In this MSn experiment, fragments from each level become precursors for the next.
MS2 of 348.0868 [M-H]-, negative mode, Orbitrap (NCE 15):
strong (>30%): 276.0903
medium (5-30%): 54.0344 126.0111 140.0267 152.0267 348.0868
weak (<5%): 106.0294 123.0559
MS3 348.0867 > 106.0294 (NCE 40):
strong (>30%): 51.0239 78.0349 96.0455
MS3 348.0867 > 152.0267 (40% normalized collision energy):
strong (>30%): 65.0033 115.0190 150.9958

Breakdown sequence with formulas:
C15H15ClN5O3- -(C7H8N4O3)-> C8H7ClN-
What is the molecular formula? C15H16ClN5O3
Structure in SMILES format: O=C(O)Cn1cc(C(=O)N2CCN(c3cccc(Cl)c3)CC2)nn1
